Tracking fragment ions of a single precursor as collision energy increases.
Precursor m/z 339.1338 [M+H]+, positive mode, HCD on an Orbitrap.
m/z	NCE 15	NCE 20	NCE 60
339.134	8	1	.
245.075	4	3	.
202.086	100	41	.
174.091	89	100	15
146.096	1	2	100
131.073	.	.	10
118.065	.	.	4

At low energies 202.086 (C12H12NO2+) dominates the spectrum; 146.096 (C10H12N+) does so at high energies.
1. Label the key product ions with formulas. 202.086 C12H12NO2+, 174.091 C11H12NO+, 146.096 C10H12N+, 131.073 C9H9N+
2. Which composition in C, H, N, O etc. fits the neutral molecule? C19H18N2O4
3. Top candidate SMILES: CC1(C)C(=O)N(CC(=O)Nc2ccc3c(c2)OCO3)c2ccccc21
4. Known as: N-(2H-1,3-BENZODIOXOL-5-YL)-2-(3,3-DIMETHYL-2-OXO-2,3-DIHYDRO-1H-INDOL-1-YL)ACETAMIDE
